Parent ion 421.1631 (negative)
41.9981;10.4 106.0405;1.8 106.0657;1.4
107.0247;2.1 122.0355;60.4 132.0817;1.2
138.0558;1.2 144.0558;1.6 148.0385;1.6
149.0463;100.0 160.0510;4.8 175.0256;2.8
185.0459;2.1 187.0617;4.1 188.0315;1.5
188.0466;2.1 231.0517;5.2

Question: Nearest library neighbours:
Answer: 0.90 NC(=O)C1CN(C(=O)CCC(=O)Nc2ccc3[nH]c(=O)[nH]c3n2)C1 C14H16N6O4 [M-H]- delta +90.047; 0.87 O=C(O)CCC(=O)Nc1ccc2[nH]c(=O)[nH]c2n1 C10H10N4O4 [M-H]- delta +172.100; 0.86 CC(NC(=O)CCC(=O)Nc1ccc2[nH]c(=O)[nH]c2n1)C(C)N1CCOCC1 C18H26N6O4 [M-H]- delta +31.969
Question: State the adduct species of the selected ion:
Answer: [M-H]-
Question: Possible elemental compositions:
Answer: C11H26ClF3N10S (+0.1 ppm), C21H22N6O4 (+0.3 ppm), C20H35ClO3S2 (-2.9 ppm), C22H23FN6S (+3.5 ppm), C16H32ClFO9 (-3.6 ppm); 86 CHNOPSFCl formulas within 5 ppm
Question: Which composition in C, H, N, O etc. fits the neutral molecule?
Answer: C21H22N6O4
Question: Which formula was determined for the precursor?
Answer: C21H21N6O4-
Question: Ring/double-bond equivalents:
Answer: 14
Question: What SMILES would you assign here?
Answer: Cc1ccc(N2CCN(C(=O)CCC(=O)Nc3ccc4[nH]c(=O)[nH]c4n3)CC2=O)cc1
Question: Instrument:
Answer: Orbitrap ID-X
Question: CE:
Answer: NCE 60%
